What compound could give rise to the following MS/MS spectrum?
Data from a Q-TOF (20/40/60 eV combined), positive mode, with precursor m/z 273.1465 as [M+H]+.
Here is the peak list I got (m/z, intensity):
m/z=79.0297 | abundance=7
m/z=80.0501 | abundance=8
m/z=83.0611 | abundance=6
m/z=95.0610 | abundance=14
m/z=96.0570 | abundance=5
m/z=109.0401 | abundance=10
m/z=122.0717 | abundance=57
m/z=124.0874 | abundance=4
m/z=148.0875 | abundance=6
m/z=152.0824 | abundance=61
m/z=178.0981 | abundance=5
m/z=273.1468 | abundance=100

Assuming [M+H]+, what neutral mass results? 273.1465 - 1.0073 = 272.1392 Da.
19 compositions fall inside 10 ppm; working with C13H16N6O (+2.4 ppm; RDBE 9).
Candidate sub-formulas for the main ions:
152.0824 C7H10N3O+, loss of C6H7N3
148.0875 C8H10N3+, loss of C5H7N3O
122.0717 C6H8N3+, loss of C7H9N3O
109.0401 C5H5N2O+, loss of C8H12N4
96.0570 C4H6N3+, loss of C9H11N3O
83.0611 C4H7N2+, loss of C9H10N4O
79.0297 C4H3N2+, loss of C9H14N4O
Taken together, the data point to 4-methoxy-2-[4-(pyrimidin-2-yl)piperazin-1-yl]pyrimidine (C13H16N6O; COc1ccnc(N2CCN(c3ncccn3)CC2)n1).
